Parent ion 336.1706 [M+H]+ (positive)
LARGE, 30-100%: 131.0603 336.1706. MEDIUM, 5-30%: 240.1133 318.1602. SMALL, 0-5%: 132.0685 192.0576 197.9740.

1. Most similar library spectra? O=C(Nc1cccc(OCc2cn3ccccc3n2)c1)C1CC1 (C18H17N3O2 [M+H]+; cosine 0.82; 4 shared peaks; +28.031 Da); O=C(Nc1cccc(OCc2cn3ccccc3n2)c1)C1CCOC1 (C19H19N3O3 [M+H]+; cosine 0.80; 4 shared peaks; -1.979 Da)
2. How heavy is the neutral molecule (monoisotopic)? 335.1634
3. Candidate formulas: C20H21N3O2 (-0.2 ppm), C12H22F5N3O2 (+0.3 ppm), C17H25ClF3N (+1.7 ppm), C14H26ClF4NO (-1.7 ppm), C17H22FN3O3 (-3.6 ppm); 18 CHNOPSFCl formulas within 5 ppm
4. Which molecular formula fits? C20H21N3O2
5. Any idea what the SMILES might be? O=C(Nc1cccc(OCc2cn3ccccc3n2)c1)C1CCCC1
6. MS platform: Orbitrap ID-X
7. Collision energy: NCE 20%
